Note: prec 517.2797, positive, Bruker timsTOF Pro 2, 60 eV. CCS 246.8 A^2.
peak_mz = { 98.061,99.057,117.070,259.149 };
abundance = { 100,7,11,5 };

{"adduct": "[2M+H]+", "formula": "C15H18N2O2", "fragments": "117.070 C9H9+, 98.061 C5H8NO+", "smiles": "CN1C(=O)CCC1C(=O)NC1Cc2ccccc2C1", "name": "N-(2,3-dihydro-1H-inden-2-yl)-1-methyl-5-oxopyrrolidine-2-carboxamide"}
